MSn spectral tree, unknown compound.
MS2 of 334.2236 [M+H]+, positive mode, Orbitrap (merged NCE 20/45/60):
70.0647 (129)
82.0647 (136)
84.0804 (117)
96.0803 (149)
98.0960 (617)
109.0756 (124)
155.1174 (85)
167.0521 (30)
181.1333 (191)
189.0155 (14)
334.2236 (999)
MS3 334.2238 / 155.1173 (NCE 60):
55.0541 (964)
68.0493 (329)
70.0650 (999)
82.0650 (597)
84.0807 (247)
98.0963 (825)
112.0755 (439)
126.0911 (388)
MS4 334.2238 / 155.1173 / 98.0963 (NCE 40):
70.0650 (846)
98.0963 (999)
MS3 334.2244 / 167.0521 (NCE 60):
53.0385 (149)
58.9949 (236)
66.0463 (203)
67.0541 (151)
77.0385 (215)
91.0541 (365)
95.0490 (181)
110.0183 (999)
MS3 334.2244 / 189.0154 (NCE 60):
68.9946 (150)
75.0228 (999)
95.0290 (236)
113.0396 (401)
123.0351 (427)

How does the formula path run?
C17H28N5O2+, minus C9H13N3O gives C8H15N2O+, minus C2H3NO gives C6H12N+
formula	C17H27N5O2
smiles	CCN1CCCC(N2CC(NC(=O)Cc3cc(C)nn3C)C2)C1=O
